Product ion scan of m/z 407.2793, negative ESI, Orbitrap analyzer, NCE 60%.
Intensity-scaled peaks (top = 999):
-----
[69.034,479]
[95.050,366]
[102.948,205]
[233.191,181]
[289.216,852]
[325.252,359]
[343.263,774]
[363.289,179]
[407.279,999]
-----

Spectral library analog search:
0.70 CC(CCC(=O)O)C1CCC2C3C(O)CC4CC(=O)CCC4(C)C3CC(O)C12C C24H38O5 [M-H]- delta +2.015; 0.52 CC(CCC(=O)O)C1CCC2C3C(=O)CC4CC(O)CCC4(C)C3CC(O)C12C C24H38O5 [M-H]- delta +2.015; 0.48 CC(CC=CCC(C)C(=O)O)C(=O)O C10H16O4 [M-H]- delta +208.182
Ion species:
[M-H]-
Q: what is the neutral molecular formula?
C24H40O5
What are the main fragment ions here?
343.263 C23H35O2-; 289.216 C19H29O2-; 69.034 C4H5O-
Q: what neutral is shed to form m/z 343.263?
CH4O3
Write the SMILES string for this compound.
CC(CCC(=O)O)C1CCC2C3C(O)CC4CC(O)CCC4(C)C3CC(O)C12C
Known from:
Homo sapiens, Caenorhabditis elegans
